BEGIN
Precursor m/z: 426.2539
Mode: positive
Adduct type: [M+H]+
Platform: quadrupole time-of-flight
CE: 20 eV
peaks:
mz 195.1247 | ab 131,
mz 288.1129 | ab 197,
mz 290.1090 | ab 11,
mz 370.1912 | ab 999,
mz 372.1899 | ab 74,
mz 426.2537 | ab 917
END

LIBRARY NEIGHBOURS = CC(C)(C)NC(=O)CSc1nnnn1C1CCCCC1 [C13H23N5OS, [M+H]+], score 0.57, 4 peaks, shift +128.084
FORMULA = C20H35N5O3S
PRECURSOR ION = C20H36N5O3S+
FRAGMENTS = 370.1912 C16H28N5O3S+; 195.1247 C9H15N4O+
GROUPS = amide; sulfonamide; piperazine; pyrazole
SMILES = Cc1cc(C(=O)N2CCN(S(=O)(=O)N(C)C3CCCCC3)CC2)nn1C(C)(C)C
